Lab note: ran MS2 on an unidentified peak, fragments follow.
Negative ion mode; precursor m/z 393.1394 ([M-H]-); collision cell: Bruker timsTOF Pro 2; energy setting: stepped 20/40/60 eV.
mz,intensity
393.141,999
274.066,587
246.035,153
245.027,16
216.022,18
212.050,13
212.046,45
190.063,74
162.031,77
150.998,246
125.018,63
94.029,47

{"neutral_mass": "394.1463", "formula": "C21H22N4O2S", "smiles": "CCOc1ccc(C(=O)Nc2nc3c(s2)CN(Cc2ccccc2)CC3)cn1"}
